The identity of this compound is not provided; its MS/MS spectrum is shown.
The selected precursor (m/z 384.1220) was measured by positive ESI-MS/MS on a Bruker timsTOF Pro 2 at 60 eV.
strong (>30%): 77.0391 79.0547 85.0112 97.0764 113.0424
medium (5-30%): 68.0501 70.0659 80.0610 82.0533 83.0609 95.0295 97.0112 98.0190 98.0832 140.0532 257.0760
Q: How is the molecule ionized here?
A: [M+H]+
Q: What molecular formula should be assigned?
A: C17H22FN3O2S2
Q: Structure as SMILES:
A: CC(C)c1cnc(CN2CCN(S(=O)(=O)c3ccc(F)cc3)CC2)s1
